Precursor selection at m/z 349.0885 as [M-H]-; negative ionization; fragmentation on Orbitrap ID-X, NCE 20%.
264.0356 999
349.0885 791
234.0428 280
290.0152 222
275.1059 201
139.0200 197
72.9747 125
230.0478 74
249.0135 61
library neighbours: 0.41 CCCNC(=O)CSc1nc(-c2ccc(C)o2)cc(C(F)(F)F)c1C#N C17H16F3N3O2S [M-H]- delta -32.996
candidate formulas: C8H23ClN6O3S2 (-1.1 ppm), C11H13F3N6O4 (+2.1 ppm), C16H19ClN4OS (-3.0 ppm); 57 CHNOPSFCl formulas within 5 ppm
formula: C16H19ClN4OS
fragments: 290.0152 C13H9ClN3OS-, 264.0356 C12H11ClN3S-
groups: amide, thioether, benzene ring, pyrimidine, aryl chloride
smiles: CCCNC(=O)CSc1cc(NCc2ccc(Cl)cc2)ncn1
